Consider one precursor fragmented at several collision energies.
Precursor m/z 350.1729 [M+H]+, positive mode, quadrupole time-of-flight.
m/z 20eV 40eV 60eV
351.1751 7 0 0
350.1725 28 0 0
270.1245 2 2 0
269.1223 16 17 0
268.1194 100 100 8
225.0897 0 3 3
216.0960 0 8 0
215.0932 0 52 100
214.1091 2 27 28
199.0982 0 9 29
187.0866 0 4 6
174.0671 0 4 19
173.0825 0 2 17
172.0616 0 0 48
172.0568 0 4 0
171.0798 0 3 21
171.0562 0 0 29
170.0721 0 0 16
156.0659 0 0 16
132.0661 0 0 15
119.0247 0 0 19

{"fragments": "268.1194 C14H14N5O+; 214.1091 C11H12N5+; 174.0671 C9H8N3O+; 170.0721 C10H8N3+", "formula": "C18H19N7O", "smiles": "Cc1cnn(CCc2nc(-c3ccc(-n4nc(C)cc4C)nc3)no2)c1", "name": "2-(3,5-dimethyl-1H-pyrazol-1-yl)-5-{5-[2-(4-methyl-1H-pyrazol-1-yl)ethyl]-1,2,4-oxadiazol-3-yl}pyridine"}
